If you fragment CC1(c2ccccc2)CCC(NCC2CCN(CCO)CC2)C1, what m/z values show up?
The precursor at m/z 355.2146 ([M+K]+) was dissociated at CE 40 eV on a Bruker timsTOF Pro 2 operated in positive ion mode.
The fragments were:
91.055:100%
128.108:9%
228.114:96%
Collision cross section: 192.0
